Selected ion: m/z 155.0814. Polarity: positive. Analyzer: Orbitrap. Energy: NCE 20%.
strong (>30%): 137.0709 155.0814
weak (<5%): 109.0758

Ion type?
[M+H]+
Formulas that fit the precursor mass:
C7H10N2O2 (-0.7 ppm)
From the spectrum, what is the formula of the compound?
C7H10N2O2
What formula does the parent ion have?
C7H11N2O2+
Canonical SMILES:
CCc1cc(C(=O)O)nn1C
